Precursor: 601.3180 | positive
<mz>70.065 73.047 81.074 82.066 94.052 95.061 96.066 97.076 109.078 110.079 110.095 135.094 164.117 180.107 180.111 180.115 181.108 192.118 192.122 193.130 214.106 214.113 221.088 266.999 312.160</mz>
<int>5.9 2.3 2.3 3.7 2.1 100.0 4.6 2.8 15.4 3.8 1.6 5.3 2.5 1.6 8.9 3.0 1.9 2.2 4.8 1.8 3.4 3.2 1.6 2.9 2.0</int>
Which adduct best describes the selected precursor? [2M+Na]+. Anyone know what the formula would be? C13H19N7O. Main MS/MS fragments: 109.078 C6H9N2+, 95.061 C5H7N2+, 82.066 C5H8N+, 70.065 C4H8N+. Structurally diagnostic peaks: 70.065 = pyrrolinium (proline/pyrrolidine immonium). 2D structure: CCc1nc(C2CCCN2Cc2nnnn2C2CC2)no1. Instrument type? Bruker timsTOF Pro 2. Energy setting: 60 eV. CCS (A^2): 232.6.
